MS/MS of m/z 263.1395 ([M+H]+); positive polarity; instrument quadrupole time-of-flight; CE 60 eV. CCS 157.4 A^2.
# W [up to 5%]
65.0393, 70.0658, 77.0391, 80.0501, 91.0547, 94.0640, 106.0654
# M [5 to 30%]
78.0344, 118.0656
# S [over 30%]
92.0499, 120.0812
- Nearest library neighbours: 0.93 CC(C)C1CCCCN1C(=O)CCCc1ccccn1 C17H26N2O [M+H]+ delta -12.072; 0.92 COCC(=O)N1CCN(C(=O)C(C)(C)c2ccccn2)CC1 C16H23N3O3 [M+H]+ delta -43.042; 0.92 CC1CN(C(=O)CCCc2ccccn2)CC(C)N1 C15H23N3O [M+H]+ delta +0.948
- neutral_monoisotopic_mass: 262.1317
- Formulas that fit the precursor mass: C14H18N2O3 (+1.8 ppm), C7H15FN8O2 (+7.7 ppm), C14H18F4 (-8.5 ppm); 13 CHNOPSFCl formulas within 10 ppm
- what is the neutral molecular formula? C14H18N2O3
- Can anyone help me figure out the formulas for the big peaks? 120.0812 C8H10N+, 92.0499 C6H6N+, 78.0344 C5H4N+
- Inferred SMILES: C1CCN(C(=O)CCCc2ccccn2)C1C(=O)O
